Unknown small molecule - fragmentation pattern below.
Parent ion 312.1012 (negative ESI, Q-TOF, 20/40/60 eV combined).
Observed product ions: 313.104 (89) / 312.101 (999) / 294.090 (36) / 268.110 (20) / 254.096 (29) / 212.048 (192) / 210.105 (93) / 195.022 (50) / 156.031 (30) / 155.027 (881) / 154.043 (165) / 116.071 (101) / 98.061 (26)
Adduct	[M-H]-
Formula	C15H20ClNO4
Name	4-[2-(4-chloro-3,5-dimethylphenoxy)acetamido]pentanoic acid
Smiles	C(Oc1cc(C)c(Cl)c(C)c1)C(=O)NC(C)CCC(=O)O
